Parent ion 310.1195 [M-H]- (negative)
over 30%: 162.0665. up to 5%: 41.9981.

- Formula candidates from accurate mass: C17H17N3O3 (-0.7 ppm), C8H19FN7O3P (-1.0 ppm), C13H21F3NO2P (+1.9 ppm), C10H23ClN5O2P (-3.3 ppm); 19 CHNOPSFCl formulas within 5 ppm
- Formula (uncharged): C17H17N3O3
- Which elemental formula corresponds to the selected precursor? C17H16N3O3-
- Product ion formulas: 162.0665 C8H8N3O-, 41.9981 CNO-
- In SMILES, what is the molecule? O=C(NCC(C(=O)O)c1ccccc1)c1ccnc(C2CC2)n1
- MS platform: Orbitrap ID-X
- CE: 15% (normalized)
